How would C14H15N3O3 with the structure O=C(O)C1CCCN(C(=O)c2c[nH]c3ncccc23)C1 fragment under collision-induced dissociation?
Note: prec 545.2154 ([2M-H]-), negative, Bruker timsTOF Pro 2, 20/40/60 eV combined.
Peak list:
• 117.0460(5) [C7H5N2-]
• 128.0722(36) [C6H10NO2-]
• 228.1137(9) [C13H14N3O-]
• 272.1058(100) [C14H14N3O3-]
CCS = 230.1
